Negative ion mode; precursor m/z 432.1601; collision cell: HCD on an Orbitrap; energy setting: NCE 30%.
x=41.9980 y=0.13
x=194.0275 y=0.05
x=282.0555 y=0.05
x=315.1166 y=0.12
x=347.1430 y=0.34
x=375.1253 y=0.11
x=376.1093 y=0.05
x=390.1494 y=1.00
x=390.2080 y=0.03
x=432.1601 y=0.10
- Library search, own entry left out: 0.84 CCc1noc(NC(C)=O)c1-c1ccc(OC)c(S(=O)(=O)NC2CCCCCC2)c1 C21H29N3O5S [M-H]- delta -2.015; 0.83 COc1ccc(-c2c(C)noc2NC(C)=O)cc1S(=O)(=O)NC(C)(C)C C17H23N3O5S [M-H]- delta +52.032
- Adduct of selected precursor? [M-H]-
- Possible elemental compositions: C21H27N3O5S (+0.5 ppm), C24H24ClN5O (+1.0 ppm), C17H30ClF2NO7 (-1.2 ppm); 78 CHNOPSFCl formulas within 5 ppm
- Which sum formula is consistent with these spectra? C21H27N3O5S
- Losses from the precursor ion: C2H2O (ketene) to 390.1494
- Unsaturation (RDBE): 10
- Assigned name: N-[4-(3-{[2-(CYCLOHEX-1-EN-1-YL)ETHYL]SULFAMOYL}-4-METHOXYPHENYL)-3-METHYL-1,2-OXAZOL-5-YL]ACETAMIDE
- Elucidated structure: COc1ccc(-c2c(C)noc2NC(C)=O)cc1S(=O)(=O)NCCC1=CCCCC1
